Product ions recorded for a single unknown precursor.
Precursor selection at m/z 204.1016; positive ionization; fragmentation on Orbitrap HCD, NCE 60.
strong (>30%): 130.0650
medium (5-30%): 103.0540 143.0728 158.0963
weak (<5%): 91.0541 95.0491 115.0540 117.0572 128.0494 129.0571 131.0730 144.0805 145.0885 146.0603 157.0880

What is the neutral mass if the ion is [M+H]+? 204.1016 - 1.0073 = 203.0943 Da.
There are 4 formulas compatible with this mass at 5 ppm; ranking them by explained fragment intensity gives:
C12H13NO2 -1.5 ppm, 99%
C7H14ClN5 +2.7 ppm, 1%
C5H13N7S -4.9 ppm, 0%
C7H13F4NO +4.9 ppm, 0%
Result: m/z 130.0650 explained (C9H8N+, C12H13NO2); not explained (C7H14ClN5).
C12H13NO2 (-1.5 ppm, RDBE 7) gives the best fit to the product ions.
Reading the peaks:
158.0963 C11H12N+, loss of formic acid (or H2O + CO) (CH2O2)
143.0728 C10H9N+, loss of C2H5O2
130.0650 C9H8N+, loss of C3H6O2 (methyl acetate or propionic acid); indolylmethyl (quinolinium)
Give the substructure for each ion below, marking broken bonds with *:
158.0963 *Cc1cn(CC)c2ccccc12
143.0728 *c1cn(CC)c2ccccc12
Answer: C12H13NO2, CCn1cc(CC(=O)O)c2ccccc21
